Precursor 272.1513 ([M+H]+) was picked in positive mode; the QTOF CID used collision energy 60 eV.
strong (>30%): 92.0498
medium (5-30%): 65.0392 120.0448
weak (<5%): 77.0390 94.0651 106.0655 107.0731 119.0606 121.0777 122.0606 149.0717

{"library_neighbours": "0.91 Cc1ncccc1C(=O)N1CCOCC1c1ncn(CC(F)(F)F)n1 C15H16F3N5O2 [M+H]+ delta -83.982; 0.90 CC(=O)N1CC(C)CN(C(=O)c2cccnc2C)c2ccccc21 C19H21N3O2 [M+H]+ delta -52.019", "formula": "C14H17N5O", "fragments": "120.0448 C7H6NO+; 94.0651 C6H8N+; 92.0498 C6H6N+; 65.0392 C5H5+", "rdbe": "9", "smiles": "Cc1cncc(C(=O)N2CCCC(n3ccnn3)C2)c1"}
